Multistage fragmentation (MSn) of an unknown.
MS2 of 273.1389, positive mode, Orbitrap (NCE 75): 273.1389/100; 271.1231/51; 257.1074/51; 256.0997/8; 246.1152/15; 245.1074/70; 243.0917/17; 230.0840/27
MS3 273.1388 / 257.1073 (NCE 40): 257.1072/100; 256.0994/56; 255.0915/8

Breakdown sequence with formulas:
C19H17N2+, minus CH4 gives C18H13N2+
Adduct	[M+H]+
Formula	C19H16N2
Class	Organoheterocyclic compounds / Indoles and derivatives
Np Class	Alkaloids / Tryptophan alkaloids / Carboline alkaloids
Smiles	C1CCc2cc3c4nc5ccccc5c-4ccn3cc2C1
Name	Sempervirene
Main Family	Gelsemiaceae
